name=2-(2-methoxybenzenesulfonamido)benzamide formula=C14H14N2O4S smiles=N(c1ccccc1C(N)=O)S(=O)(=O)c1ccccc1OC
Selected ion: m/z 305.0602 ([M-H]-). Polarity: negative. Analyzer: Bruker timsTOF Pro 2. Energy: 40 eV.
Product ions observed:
- small peaks (<5%): 92.0503 108.0215 181.0533 208.0642
- mid-size peaks (5-30%): 91.0423 117.0457 132.0325 166.0662 207.0564 225.0667 262.0534 287.0487 289.0282 305.0593
- big peaks (>30%): 182.0610 246.0231
Ion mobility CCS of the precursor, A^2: 163.4
